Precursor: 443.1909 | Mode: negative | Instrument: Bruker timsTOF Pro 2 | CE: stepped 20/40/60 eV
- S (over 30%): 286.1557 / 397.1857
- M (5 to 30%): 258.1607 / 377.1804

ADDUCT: [M+HCOO]-
CANDIDATE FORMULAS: C9H23F5N10O2 (+0.3 ppm), C19H25F3N4O2 (-0.7 ppm), C24H27FO4 (+8.4 ppm), C20H32ClN2O2P (+9.3 ppm); 90 CHNOPSFCl formulas within 10 ppm
FORMULA: C19H25F3N4O2
SMILES: O=C(NC1CCCc2cn(C3CCCC3)nc21)C1CC(=O)N(CC(F)(F)F)C1
